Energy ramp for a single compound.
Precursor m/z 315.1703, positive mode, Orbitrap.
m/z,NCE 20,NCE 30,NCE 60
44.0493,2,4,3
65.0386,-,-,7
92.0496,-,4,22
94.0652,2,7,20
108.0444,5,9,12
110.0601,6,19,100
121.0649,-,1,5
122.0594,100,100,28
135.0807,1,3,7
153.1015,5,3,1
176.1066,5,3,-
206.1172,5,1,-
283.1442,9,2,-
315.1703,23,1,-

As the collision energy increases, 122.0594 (C7H8NO+) gives way to 110.0601 (C6H8NO+) as the dominant ion.
adduct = [M+H]+
formula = C18H22N2O3
smiles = COc1cccc(CCC(=O)N(C)Cc2cccnc2OC)c1
name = 3-(3-METHOXYPHENYL)-N-[(2-METHOXYPYRIDIN-3-YL)METHYL]-N-METHYLPROPANAMIDE
